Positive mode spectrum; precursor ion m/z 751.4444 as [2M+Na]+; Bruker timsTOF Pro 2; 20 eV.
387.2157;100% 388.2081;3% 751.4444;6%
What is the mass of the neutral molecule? 364.2263. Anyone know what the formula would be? C22H28N4O. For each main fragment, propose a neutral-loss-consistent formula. 387.2157 C22H28N4NaO+.
